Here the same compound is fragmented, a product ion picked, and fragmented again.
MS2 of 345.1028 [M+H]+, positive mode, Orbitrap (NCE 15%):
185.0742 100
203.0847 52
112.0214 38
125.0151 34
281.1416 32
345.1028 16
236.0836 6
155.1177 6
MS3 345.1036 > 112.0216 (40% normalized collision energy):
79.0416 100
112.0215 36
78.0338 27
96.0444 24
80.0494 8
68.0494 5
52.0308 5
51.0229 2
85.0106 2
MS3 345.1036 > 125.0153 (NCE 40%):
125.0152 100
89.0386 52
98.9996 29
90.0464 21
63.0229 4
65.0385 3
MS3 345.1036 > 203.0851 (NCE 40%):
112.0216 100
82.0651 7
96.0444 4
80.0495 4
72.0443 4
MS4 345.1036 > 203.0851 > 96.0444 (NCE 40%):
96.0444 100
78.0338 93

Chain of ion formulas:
C15H22ClN2O3S+ -(C10H16ClNO3)-> C5H6NS+
C15H22ClN2O3S+ -(C8H16N2O3S)-> C7H6Cl+
C15H22ClN2O3S+ -(C7H7ClO)-> C8H15N2O2S+ -(C3H9NOS)-> C5H6NO+
{"formula": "C15H21ClN2O3S", "smiles": "CN(C)C(=O)C1CCN(S(=O)(=O)Cc2ccc(Cl)cc2)CC1"}
